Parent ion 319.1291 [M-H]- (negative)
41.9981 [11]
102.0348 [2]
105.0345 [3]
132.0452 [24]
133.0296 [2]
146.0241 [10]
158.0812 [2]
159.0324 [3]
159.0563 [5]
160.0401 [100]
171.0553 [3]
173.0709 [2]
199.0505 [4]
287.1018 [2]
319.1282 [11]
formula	C16H20N2O5
fragments	199.0505 C11H7N2O2-; 171.0553 C10H7N2O-; 160.0401 C9H6NO2-; 159.0563 C9H7N2O-; 159.0324 C9H5NO2-; 146.0241 C8H4NO2-; 132.0452 C8H6NO-; 41.9981 CNO-
rdbe	8
smiles	COCCC(C)(O)CNC(=O)CN1C(=O)c2ccccc2C1=O
instrument	Orbitrap ID-X, MSn scans merged into one pseudo-MS2
collision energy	NCE 20/30/40/60 merged
